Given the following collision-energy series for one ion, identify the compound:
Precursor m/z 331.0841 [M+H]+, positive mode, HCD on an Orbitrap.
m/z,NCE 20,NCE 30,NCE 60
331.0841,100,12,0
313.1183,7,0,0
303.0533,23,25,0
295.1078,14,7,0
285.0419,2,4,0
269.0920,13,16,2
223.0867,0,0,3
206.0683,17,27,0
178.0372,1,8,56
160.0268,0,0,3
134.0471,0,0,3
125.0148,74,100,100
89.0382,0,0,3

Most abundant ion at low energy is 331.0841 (C17H16ClN2O3+); at high energy it is 125.0148 (C7H6Cl+).
Give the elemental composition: C17H15ClN2O3. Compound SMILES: CCOC(=O)c1cn2cccc(OCc3ccc(Cl)cc3)c2n1.
